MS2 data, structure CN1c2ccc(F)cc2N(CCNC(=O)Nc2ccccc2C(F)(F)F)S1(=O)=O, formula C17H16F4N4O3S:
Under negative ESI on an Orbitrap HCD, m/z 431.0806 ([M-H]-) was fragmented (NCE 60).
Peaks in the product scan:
mz,intensity,formula
201.013,100,
135.036,60,
185.989,42,
160.037,13,
122.028,6,
137.051,5,
117.045,5,
91.030,3,
